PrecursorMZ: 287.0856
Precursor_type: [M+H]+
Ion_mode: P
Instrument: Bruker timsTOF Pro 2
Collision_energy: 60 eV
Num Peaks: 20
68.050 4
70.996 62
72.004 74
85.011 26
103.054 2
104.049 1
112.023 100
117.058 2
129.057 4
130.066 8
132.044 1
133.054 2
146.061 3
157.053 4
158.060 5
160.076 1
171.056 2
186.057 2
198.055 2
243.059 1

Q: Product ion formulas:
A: 158.060 C10H8NO+; 157.053 C10H7NO+; 130.066 C9H8N+; 129.057 C9H7N+; 112.023 C5H6NS+
Q: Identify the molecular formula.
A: C15H14N2O2S
Q: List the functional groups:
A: methoxy; benzene ring; pyridine; thiazole
Q: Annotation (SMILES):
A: COc1ccc2c(OCc3nc(C)cs3)ccnc2c1
Q: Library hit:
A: 7-methoxy-4-[(4-methyl-1,3-thiazol-2-yl)methoxy]quinoline
